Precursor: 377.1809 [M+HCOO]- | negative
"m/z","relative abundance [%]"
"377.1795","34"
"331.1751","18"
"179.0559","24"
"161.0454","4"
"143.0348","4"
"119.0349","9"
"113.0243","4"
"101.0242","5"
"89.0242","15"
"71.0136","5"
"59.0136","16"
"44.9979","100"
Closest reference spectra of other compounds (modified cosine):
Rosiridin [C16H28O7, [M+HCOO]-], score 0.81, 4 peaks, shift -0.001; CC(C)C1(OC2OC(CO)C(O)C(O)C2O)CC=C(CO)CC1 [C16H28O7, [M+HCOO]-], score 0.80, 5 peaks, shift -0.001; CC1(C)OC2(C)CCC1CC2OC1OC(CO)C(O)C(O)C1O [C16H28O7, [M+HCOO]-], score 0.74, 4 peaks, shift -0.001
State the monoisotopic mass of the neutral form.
332.1835
What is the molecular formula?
C16H28O7
Which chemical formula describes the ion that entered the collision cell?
C17H29O9-
Identify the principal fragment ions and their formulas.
331.1751 C16H27O7-, 179.0559 C6H11O6-, 119.0349 C4H7O4-, 101.0242 C4H5O3-, 89.0242 C3H5O3-, 71.0136 C3H3O2-, 59.0136 C2H3O2-, 44.9979 CHO2-
Characteristic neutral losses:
CH2O2 (formic acid from the adduct) to 331.1751
Diagnostic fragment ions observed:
113.0243 = hexuronic-acid or hexose ring fragment; 59.0136 = acetate or sugar cross-ring ion
What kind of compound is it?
Prenol lipids / Terpene glycosides
Q: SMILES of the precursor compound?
CC(C)C1=CCC(C)(O)C(OC2OC(CO)C(O)C(O)C2O)C1
Instrument:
Orbitrap ID-X
Energy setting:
NCE 15/20/60 merged
